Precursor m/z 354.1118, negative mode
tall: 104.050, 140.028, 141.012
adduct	[M-H]-
neutral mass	355.1187
formula	C17H22ClNO5
rdbe	7
smiles	C(NC(=O)COc1cc(C)ccc1Cl)C(C(=O)O)C1CCOCC1
name	3-[2-(2-chloro-5-methylphenoxy)acetamido]-2-(oxan-4-yl)propanoic acid
instrument	Bruker timsTOF Pro 2
collision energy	60 eV
ccs	182.2
